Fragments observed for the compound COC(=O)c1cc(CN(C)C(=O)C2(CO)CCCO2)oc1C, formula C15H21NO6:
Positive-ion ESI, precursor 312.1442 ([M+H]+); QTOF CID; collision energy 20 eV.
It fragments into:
- strong (30-100%): 153.0554 [C8H9O3+]
- medium (5-30%): 172.0976 [C8H14NO3+],160.0978 [C7H14NO3+],121.0293 [C7H5O2+],101.0606 [C5H9O2+]
Collision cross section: 174.2
